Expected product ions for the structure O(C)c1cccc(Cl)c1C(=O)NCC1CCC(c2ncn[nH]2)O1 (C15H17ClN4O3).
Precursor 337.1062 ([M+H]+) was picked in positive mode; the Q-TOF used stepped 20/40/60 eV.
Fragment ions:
111.0004: 0.047 C6H4Cl+
125.9874: 0.145
138.9967: 0.021 C7H4ClO+
152.0828: 0.087
153.9822: 0.115
169.0057: 1.000 C8H6ClO2+
319.0973: 0.025 C15H16ClN4O2+
337.1072: 0.268 C15H18ClN4O3+
